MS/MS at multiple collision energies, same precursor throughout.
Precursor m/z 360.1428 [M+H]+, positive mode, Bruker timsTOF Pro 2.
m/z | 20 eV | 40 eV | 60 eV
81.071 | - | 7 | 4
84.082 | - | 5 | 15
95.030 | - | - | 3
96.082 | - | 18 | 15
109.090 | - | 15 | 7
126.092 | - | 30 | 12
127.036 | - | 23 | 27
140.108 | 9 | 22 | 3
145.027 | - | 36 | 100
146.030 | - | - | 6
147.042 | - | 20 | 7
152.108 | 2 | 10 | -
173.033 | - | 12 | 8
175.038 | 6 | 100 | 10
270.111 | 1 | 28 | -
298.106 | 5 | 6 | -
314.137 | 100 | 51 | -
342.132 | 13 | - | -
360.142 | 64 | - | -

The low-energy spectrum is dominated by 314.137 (C16H19F3NO2+), the high-energy spectrum by 145.027 (C7H4F3+).
Question: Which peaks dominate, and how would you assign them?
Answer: 342.132 C17H19F3NO3+, 314.137 C16H19F3NO2+, 270.111 C14H15F3NO+, 175.038 C8H6F3O+, 147.042 C7H6F3+, 145.027 C7H4F3+, 140.108 C8H14NO+, 126.092 C7H12NO+
Question: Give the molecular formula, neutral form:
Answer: C17H20F3NO4
Question: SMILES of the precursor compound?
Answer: O=C(O)CCC1CCCN(C(=O)COc2cccc(C(F)(F)F)c2)C1
Question: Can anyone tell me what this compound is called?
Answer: 3-(1-{2-[3-(trifluoromethyl)phenoxy]acetyl}piperidin-3-yl)propanoic acid
